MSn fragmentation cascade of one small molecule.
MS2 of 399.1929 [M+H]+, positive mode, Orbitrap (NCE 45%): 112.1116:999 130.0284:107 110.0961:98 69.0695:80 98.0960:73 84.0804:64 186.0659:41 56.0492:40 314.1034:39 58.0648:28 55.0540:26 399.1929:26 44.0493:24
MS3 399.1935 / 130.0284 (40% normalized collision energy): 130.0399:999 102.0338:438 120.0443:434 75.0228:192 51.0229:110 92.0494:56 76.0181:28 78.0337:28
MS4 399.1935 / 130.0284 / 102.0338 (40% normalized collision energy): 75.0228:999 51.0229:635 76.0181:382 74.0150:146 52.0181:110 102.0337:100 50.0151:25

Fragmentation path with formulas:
C23H23N6O+, minus C15H19N5 gives C8H4NO+, minus CO gives C7H4N+
1. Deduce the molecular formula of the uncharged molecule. C23H22N6O
2. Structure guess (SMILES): N#Cc1ccc(-c2nc(-c3ccc4c(c3)ncn4CCN3CCCCC3)no2)cc1
3. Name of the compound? 4-(3-{1-[2-(PIPERIDIN-1-YL)ETHYL]-1H-1,3-BENZODIAZOL-5-YL}-1,2,4-OXADIAZOL-5-YL)BENZONITRILE
